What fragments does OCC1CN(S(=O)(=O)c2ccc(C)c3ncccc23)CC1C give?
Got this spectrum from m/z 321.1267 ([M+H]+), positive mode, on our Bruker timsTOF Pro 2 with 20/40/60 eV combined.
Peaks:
114.0917 5
115.0549 3
117.0579 3
142.0657 18
143.0734 70
160.0760 4
208.0436 5
321.1275 100
Collision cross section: 175.2
